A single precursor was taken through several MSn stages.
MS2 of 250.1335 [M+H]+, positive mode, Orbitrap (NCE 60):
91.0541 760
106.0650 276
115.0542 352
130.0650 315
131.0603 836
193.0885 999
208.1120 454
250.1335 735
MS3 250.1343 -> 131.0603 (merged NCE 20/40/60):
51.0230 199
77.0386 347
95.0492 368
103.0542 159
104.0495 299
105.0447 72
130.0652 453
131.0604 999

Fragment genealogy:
C16H16N3+ -(C8H9N)-> C8H7N2+
Suggest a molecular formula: C16H15N3. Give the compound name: epinastine. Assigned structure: NC1=NCC2c3ccccc3Cc3ccccc3N12.
